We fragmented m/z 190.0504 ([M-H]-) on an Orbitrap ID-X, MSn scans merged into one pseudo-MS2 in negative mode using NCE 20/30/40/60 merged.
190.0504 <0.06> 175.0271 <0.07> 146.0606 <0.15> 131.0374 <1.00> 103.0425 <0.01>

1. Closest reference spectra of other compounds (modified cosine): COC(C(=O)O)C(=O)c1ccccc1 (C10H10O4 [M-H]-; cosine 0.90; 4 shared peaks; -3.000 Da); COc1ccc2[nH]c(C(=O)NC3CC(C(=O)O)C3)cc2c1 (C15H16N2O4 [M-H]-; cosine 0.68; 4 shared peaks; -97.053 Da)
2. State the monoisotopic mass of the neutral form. 191.0582
3. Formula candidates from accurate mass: C5H10ClN5O (+1.5 ppm), C8H11F2NS (-1.8 ppm), C10H9NO3 (-3.0 ppm), C5H9F4NO2 (+3.8 ppm)
4. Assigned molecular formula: C10H9NO3
5. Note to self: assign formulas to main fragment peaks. 175.0271 C9H5NO3-; 146.0606 C9H8NO-; 131.0374 C8H5NO-
6. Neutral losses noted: CH3 (a methyl radical) to 175.0271; CO2 (carbon dioxide) to 146.0606
7. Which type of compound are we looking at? Organoheterocyclic compounds > Indoles and derivatives
8. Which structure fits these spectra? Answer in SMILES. COc1ccc2[nH]cc(C(=O)O)c2c1
